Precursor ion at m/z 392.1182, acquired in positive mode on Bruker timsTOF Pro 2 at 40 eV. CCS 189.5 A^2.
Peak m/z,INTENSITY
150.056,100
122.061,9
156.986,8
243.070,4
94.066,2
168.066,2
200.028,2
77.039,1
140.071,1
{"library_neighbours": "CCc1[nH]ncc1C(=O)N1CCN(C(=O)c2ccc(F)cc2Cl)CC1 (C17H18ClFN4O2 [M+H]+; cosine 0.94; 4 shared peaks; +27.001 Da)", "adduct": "[M+H]+", "formula": "C19H19ClFN3O3", "fragments": "243.070 C11H13ClFN2O+, 156.986 C7H3ClFO+", "smiles": "CCc1c[nH]c(=O)c(C(=O)N2CCN(C(=O)c3c(F)cccc3Cl)CC2)c1"}
